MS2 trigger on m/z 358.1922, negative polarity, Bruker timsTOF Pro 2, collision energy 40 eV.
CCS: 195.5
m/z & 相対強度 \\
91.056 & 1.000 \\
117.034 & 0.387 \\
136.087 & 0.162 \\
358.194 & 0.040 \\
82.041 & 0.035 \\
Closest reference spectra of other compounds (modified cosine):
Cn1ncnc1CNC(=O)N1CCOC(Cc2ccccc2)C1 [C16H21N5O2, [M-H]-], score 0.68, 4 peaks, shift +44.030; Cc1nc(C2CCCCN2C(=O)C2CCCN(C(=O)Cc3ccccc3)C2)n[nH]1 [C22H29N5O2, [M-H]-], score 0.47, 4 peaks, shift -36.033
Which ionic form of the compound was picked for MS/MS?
[M-H]-
Possible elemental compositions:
C23H25N3O (-0.8 ppm), C15H29F4N3S (-6.6 ppm), C15H26FN5O4 (+7.2 ppm); 37 CHNOPSFCl formulas within 10 ppm
Chemical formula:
C23H25N3O
In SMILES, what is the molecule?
O=C(Nc1ccnn1CC1CC1)C(CCc1ccccc1)c1ccccc1
